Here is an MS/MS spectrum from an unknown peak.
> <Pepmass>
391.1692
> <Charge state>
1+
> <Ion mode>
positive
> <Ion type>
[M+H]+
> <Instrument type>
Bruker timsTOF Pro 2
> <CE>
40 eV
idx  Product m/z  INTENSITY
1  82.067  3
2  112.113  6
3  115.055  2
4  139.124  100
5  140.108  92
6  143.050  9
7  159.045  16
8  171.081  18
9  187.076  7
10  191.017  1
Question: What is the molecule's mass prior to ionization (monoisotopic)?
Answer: 390.1613
Question: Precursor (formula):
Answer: C20H27N2O4S+
Question: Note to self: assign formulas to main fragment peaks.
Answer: 171.081 C12H11O+, 143.050 C10H7O+, 140.108 C8H14NO+, 139.124 C8H15N2+, 112.113 C7H14N+
Question: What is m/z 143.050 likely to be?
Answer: C10H7O+
Question: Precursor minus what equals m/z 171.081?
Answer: C8H16N2O3S
Question: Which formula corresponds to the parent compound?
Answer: C20H26N2O4S
Question: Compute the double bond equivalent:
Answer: 9
Question: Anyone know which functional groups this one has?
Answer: lactam; sulfonamide; benzene ring
Question: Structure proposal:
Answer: CCOc1ccc(S(=O)(=O)NCC(C)N2CCCCC2=O)c2ccccc12
